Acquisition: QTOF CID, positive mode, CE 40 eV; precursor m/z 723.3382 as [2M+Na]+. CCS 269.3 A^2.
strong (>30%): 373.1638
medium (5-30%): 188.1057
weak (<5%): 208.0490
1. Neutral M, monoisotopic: 350.1743
2. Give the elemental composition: C20H22N4O2
3. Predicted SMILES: CC1CCN(C(=O)Nc2ccn(-c3ccccc3)n2)C(c2ccco2)C1
